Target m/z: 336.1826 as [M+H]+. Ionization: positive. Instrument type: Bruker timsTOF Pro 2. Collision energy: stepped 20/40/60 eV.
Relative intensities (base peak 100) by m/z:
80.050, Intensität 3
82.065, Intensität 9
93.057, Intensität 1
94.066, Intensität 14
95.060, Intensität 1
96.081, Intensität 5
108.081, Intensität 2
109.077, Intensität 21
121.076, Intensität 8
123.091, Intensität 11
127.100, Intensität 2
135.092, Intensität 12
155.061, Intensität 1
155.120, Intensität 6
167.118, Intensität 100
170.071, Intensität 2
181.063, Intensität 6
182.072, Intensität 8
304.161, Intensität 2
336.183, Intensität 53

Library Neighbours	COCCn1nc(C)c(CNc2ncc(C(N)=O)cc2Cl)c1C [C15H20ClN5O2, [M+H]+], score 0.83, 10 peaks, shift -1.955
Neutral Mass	335.1746
Candidate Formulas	C19H21N5O (+2.1 ppm), C16H25N5OS (-7.9 ppm), C10H24F3N5O4 (-8.1 ppm); 26 CHNOPSFCl formulas within 10 ppm
Formula	C19H21N5O
Precursor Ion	C19H22N5O+
Groups	methoxy; nitrile; benzene ring; pyridine; pyrazole
Smiles	COCCn1nc(C)c(CNc2cc(C#N)nc3ccccc23)c1C
Name	4-({[1-(2-methoxyethyl)-3,5-dimethyl-1H-pyrazol-4-yl]methyl}amino)quinoline-2-carbonitrile
